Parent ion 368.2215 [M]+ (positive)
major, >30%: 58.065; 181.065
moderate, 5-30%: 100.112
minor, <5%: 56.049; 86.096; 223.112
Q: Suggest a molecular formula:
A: C23H30NO3+
Q: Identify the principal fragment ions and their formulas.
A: 181.065 C13H9O+, 100.112 C6H14N+
Q: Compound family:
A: Benzopyrans / 1-benzopyrans
Q: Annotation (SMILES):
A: c1ccc2c(c1)C(C(=O)OCC[N+](C)(C(C)C)C(C)C)c1ccccc1O2
Q: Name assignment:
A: propantheline
Q: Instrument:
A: Orbitrap ID-X
Q: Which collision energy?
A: NCE 60%
